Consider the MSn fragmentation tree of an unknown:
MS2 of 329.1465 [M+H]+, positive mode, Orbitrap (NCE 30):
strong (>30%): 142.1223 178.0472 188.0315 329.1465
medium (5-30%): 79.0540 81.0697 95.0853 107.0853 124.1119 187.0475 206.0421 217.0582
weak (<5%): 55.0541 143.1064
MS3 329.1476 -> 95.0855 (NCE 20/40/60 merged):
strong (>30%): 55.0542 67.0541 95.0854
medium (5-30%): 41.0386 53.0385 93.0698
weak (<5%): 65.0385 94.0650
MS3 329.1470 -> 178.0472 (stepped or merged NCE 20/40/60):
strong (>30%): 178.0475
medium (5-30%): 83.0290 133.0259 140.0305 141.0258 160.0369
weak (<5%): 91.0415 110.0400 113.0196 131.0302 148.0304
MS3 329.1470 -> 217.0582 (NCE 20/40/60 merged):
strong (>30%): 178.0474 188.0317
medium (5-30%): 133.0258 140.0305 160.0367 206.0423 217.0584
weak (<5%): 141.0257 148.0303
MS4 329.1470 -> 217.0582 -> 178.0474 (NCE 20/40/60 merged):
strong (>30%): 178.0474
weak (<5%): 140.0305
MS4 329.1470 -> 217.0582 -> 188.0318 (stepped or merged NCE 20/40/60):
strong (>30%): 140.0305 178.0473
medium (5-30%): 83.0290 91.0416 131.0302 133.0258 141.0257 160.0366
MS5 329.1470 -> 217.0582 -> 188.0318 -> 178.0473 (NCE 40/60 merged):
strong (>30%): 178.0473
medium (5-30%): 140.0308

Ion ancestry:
C16H20F3N2O2+ -(C9H9F3N2O2)-> C7H11+
C16H20F3N2O2+ -(C7H12O)-> C9H8F3N2O+ -(C2HN)-> C7H7F3NO+
C16H20F3N2O2+ -(C7H12O)-> C9H8F3N2O+ -(CH3N)-> C8H5F3NO+
FORMULA	C16H19F3N2O2
SMILES	O=C(Cc1cc(C(F)(F)F)ccn1)N1CC(C2CCOCC2)C1
